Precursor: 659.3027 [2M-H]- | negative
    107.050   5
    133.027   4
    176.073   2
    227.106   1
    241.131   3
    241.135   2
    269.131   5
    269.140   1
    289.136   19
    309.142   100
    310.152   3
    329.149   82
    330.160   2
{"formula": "C16H21F3N2O2", "fragments": "309.142 C16H19F2N2O2-; 289.136 C16H18FN2O2-; 133.027 C6H4F3-; 107.050 C7H7O-", "smiles": "CC1(C)CN(CC(F)(F)F)CCN1C(=O)Cc1cccc(O)c1", "instrument": "Bruker timsTOF Pro 2", "collision_energy": "60 eV", "ccs": "238.0"}
